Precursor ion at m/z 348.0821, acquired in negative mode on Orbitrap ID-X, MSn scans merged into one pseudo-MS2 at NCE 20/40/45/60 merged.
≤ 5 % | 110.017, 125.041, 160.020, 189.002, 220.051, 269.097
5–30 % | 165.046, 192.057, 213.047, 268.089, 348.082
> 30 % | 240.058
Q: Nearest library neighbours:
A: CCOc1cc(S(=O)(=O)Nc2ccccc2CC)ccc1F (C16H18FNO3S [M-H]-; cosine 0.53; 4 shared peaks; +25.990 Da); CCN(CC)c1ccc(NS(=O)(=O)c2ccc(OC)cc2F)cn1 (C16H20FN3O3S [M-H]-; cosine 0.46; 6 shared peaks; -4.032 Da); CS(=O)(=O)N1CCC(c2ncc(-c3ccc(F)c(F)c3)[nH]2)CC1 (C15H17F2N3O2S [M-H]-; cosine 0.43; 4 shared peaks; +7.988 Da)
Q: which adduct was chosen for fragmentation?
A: [M-H]-
Q: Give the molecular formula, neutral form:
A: C16H16FN3O3S
Q: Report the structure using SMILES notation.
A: CCn1cnc2cc(NS(=O)(=O)c3ccc(OC)c(F)c3)ccc21
